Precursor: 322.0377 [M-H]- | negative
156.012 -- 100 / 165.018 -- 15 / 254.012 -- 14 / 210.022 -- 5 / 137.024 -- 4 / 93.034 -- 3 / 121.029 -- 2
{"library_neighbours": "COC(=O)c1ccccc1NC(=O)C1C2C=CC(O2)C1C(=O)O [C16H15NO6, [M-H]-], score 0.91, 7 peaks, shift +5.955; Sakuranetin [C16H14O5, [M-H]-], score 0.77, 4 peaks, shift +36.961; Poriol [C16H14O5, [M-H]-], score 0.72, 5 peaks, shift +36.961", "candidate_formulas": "C7H16ClF2N5OS2 (-1.0 ppm), C9H7FN9O2P (+1.7 ppm), C8H18ClNO8S (+2.5 ppm), C14H13NO6S (-4.3 ppm), C8H12F3NO9 (-4.5 ppm); 43 CHNOPSFCl formulas within 5 ppm", "formula": "C14H13NO6S", "precursor_ion": "C14H12NO6S-", "fragments": "254.012 C10H8NO5S-, 210.022 C9H8NO3S-, 165.018 C8H5O4-, 156.012 C6H6NO2S-, 137.024 C7H5O3-, 93.034 C6H5O-", "smiles": "COC(=O)c1sccc1NC(=O)C1C2C=CC(O2)C1C(=O)O", "instrument": "Orbitrap ID-X", "collision_energy": "NCE 20%"}
